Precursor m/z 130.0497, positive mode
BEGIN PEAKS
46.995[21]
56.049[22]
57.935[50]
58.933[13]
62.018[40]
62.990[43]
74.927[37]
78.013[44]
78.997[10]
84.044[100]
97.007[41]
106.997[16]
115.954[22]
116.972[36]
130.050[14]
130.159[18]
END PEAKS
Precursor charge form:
[M+H-H2O]+
Formula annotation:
C5H9NO4
Neutral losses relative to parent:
CH2O2 (formic acid (or H2O + CO)) to 84.044
Predicted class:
Amino acids, peptides, and analogues
NP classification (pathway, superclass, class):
Amino acids and Peptides > Small peptides > Aminoacids
Give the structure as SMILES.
O=C(O)C(N)CCC(=O)O
Which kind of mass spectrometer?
Orbitrap ID-X
Which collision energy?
stepped or merged NCE 20/30/60
